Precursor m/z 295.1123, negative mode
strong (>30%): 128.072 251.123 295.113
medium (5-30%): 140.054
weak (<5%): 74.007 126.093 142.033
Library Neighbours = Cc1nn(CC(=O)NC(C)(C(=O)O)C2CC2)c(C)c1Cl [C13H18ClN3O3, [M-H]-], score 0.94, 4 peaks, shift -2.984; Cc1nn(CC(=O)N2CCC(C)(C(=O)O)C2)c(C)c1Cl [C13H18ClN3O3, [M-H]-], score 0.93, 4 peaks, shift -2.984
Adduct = [M-H]-
Candidate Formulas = C14H20N2O3S (+0.4 ppm), C11H18F2N2O5 (+4.0 ppm), C12H25O4PS (-5.2 ppm), C12H19F3N2OS (+8.6 ppm); 35 CHNOPSFCl formulas within 10 ppm
Formula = C14H20N2O3S
Neutral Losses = CO2 (carbon dioxide) to 251.123
Smiles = Cc1nc(CCCC(=O)N2CCCC(C(=O)O)C2)cs1
Name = 1-[4-(2-methyl-1,3-thiazol-4-yl)butanoyl]piperidine-3-carboxylic acid
Instrument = Bruker timsTOF Pro 2
Collision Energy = 20/40/60 eV combined
Ccs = 171.6
